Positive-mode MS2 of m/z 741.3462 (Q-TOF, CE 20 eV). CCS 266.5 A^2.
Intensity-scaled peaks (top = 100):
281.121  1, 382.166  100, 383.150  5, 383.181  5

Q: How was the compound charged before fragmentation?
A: [2M+Na]+
Q: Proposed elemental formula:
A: C18H25N5OS
